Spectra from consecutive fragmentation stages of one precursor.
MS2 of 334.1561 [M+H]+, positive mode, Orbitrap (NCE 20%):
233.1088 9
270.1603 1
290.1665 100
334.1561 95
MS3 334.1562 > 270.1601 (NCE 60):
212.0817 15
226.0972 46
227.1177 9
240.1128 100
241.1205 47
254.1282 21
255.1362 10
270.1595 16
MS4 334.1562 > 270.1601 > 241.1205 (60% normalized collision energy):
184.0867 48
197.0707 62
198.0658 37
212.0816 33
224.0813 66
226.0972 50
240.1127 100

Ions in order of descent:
C17H21FN3O3+ -(CHFO2)-> C16H20N3O+ -(C2H5)-> C14H15N3O+
Question: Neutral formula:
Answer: C17H20FN3O3
Question: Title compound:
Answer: Pefloxacin
Question: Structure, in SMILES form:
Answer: CCn1cc(C(=O)O)c(=O)c2cc(F)c(N3CCN(C)CC3)cc21
